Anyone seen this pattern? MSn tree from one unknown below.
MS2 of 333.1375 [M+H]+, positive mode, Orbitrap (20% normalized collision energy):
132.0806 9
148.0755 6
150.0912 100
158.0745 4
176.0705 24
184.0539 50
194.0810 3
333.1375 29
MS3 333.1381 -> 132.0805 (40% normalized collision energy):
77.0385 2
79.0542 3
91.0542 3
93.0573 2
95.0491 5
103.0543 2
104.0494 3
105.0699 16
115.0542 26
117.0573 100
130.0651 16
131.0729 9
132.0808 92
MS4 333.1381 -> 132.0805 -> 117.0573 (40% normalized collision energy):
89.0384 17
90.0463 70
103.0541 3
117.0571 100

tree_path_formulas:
C16H21N4O2S+ -(C7H11N3O2S)-> C9H10N+ -(CH3)-> C8H7N+
{"formula": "C16H20N4O2S", "smiles": "CCCCc1nnc(NC(=O)N2CC(CO)c3ccccc32)s1"}
